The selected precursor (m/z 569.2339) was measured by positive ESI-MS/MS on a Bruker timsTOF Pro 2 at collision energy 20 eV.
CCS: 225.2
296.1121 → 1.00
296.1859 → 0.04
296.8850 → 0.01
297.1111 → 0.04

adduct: [2M+Na]+
formula: C13H15N5O2
